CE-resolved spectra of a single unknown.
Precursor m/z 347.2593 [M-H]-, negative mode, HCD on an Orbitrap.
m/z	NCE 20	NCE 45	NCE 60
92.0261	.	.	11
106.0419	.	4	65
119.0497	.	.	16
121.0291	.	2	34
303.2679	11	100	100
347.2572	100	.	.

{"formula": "C22H36O3", "np_class": "Polyketides; Aromatic polyketides; Catechols with side chains", "name": "Anacardic acid", "smiles": "CCCCCCCCCCCCCCCc1cccc(O)c1C(=O)O", "reported_from": "Anacardium occidentale, Ginkgo biloba, Rhus chinensis and 2 more"}
